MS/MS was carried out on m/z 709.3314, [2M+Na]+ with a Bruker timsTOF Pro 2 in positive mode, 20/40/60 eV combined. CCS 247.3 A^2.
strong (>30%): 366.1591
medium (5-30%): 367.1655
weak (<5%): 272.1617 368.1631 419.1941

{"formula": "C19H22FN3O2", "rdbe": "10"}
